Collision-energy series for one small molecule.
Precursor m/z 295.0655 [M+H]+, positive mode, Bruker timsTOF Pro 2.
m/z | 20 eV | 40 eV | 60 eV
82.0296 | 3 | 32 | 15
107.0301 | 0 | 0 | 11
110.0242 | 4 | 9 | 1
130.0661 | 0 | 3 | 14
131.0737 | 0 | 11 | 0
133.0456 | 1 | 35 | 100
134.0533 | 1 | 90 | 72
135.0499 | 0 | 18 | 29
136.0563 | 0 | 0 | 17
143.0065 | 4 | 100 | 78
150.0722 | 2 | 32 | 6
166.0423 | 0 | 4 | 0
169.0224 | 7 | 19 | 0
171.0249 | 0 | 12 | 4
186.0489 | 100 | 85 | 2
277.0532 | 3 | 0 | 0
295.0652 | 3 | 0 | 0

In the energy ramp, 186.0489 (C9H10ClFN+) starts as the base peak and 133.0456 (C9H6F+) ends as it.
Formula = C14H12ClFN2O2
Smiles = O=C(Cc1ccon1)NC1CC1c1c(F)cccc1Cl
